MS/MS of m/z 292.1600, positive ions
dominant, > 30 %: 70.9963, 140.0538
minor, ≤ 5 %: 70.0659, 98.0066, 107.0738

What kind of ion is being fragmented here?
[M+H]+
Candidate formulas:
C11H22FN5OS (-0.6 ppm), C14H21N5S (+3.3 ppm), C6H17F4N9 (-5.4 ppm), C13H25NO4S (+7.9 ppm), C11H25N5S2 (-8.3 ppm); 16 CHNOPSFCl formulas within 10 ppm
Elemental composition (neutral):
C14H21N5S
Fragment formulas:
140.0538 C7H10NS+; 98.0066 C4H4NS+
What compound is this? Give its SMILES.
n1c(CN(C)Cc2nnc3n2CCC3)csc1C(C)C
Instrument:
Bruker timsTOF Pro 2
Which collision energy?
60 eV
CCS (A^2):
167.9
